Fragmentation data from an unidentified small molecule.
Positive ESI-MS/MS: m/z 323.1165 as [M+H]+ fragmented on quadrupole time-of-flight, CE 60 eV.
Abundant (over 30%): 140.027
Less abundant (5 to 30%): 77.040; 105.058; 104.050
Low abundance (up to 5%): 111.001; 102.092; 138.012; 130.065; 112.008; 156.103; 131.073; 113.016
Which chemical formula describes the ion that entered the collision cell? C16H20ClN2O3+
Peak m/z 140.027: C7H7ClN+
Formula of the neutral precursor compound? C16H19ClN2O3
Write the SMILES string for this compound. O=C(C1CC(=O)N(c2ccccc2Cl)C1)N1CCCOCC1
Which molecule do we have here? 1-(2-chlorophenyl)-4-(1,4-oxazepane-4-carbonyl)pyrrolidin-2-one
